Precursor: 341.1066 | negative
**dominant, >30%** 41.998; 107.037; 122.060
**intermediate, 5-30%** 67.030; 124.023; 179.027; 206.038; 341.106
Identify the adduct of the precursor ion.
[M-H]-
What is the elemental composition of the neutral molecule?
C17H18N4O2S
IHD?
11
What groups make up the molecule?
methoxy, urea, benzene ring, thiophene, pyrazole
Best-matching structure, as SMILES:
COc1ccccc1NC(=O)NCC(c1cccs1)n1cccn1
Which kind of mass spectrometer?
Orbitrap ID-X
Collision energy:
NCE 20/30/60 merged
